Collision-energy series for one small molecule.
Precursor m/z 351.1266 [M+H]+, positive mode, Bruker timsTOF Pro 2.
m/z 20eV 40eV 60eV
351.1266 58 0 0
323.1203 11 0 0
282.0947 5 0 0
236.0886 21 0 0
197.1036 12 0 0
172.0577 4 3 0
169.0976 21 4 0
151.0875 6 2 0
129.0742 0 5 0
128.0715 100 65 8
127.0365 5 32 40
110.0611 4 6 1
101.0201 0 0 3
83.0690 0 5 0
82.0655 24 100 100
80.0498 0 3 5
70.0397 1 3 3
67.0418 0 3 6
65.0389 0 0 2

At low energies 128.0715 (C6H10NO2+) dominates the spectrum; 82.0655 (C5H8N+) does so at high energies.
Annotate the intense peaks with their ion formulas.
236.0886 C13H12F2NO+, 197.1036 C8H13N4O2+, 128.0715 C6H10NO2+, 127.0365 C7H5F2+, 82.0655 C5H8N+
Determine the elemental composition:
C16H16F2N4O3
Inferred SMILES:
O=C(Cc1cc(F)ccc1F)NC1CC(C(=O)O)CC1n1ccnn1
